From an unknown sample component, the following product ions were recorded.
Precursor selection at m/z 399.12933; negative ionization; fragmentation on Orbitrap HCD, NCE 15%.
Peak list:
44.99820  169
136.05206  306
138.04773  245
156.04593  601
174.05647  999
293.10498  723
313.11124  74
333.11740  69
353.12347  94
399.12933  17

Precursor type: [M+HCOO]-
Anyone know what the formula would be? C16H17F3N4O2
Molecular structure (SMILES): c1cnc(CNC(=O)NC2c3ccccc3CC2O)n1CC(F)(F)F
